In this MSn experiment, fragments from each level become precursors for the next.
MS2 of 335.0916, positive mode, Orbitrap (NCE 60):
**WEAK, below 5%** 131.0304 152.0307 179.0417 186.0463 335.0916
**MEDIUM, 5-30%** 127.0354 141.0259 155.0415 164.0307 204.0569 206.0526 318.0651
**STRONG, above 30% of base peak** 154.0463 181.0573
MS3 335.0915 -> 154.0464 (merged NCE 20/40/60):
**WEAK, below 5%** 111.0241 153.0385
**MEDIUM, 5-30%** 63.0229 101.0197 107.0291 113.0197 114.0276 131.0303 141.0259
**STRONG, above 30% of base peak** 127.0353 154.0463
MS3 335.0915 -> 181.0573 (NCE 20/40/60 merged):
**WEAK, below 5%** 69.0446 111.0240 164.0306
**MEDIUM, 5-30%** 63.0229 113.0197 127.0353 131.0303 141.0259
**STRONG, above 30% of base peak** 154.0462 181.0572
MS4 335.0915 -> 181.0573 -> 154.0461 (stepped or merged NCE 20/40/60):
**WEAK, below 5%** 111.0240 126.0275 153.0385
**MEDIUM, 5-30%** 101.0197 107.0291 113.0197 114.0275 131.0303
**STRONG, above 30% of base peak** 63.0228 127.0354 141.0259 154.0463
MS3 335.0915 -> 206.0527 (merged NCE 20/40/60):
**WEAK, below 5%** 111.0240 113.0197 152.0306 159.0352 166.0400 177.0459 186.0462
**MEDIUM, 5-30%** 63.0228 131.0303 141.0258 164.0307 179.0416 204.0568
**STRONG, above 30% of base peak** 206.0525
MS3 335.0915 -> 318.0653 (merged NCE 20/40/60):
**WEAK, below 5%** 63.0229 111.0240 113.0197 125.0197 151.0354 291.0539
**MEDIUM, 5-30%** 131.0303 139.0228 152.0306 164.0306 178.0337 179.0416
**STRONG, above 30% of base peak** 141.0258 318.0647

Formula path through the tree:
C16H11F4N4+ -(C6H5F2N)-> C10H6F2N3+
C16H11F4N4+ -(H3N)-> C16H8F4N3+
Question: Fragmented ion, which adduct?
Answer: [M+H]+
Question: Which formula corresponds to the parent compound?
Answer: C16H10F4N4
Question: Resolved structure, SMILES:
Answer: Fc1cc(F)cc(Nc2ccnc(Nc3cc(F)cc(F)c3)n2)c1
